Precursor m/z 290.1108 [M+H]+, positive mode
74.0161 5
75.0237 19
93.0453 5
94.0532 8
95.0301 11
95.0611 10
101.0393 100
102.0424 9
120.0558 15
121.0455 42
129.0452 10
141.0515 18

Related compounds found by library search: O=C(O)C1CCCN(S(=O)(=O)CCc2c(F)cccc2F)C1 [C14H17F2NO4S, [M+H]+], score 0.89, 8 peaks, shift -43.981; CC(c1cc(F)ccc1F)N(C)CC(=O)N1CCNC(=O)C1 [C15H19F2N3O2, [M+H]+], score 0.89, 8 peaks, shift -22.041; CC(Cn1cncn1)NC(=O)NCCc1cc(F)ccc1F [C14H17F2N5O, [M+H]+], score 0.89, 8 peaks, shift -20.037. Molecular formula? C15H13F2N3O. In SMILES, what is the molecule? n1cncc2c1CN(C(=O)C(C)c1ccc(F)cc1F)C2. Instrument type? Bruker timsTOF Pro 2. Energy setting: 60 eV. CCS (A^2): 174.2.
